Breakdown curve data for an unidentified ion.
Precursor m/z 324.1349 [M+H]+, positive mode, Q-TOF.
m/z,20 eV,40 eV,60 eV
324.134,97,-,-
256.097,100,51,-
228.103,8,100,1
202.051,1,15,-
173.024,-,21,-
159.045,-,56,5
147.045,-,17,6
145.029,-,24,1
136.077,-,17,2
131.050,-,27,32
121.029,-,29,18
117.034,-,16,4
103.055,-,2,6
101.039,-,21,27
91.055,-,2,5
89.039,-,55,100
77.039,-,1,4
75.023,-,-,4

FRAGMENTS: 256.097 C15H14NO3+; 228.103 C14H14NO2+; 202.051 C11H8NO3+; 173.024 C10H5O3+; 147.045 C9H7O2+; 145.029 C9H5O2+; 131.050 C9H7O+; 117.034 C8H5O+
FORMULA: C18H17N3O3
SMILES: O=C(c1cc(=O)c2ccccc2o1)N1CCCC(n2cccn2)C1
